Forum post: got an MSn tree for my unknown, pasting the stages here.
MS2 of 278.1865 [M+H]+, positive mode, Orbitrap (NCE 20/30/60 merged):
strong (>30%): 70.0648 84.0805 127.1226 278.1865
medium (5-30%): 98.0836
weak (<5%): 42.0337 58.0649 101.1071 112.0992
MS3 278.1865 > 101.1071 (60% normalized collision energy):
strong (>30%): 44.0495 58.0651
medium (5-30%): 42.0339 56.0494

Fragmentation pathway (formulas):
C15H24N3O2+ -(C10H11NO2)-> C5H13N2+
Q: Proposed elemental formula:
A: C15H23N3O2
Q: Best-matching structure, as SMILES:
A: CC(C(=O)NCc1cccc(O)c1)N1CCN(C)CC1
